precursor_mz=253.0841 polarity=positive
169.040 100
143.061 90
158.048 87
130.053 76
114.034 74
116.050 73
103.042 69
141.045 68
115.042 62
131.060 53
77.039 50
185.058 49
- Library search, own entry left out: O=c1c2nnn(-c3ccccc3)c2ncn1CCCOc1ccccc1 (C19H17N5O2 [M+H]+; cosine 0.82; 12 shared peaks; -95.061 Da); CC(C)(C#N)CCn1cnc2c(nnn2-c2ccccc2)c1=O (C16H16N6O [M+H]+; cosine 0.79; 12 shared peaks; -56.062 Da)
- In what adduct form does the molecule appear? [M+H]+
- Best-fit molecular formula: C12H8N6O
- Elemental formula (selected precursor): C12H9N6O+
- Assigned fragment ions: 77.039 C6H5+
- Marker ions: 77.039 = phenyl
- Ring/double-bond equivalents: 12
- Proposed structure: N#CCn1cnc2c(nnn2-c2ccccc2)c1=O
- Which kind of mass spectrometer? Bruker timsTOF Pro 2
- Energy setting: 40 eV
- CCS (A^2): 156.8
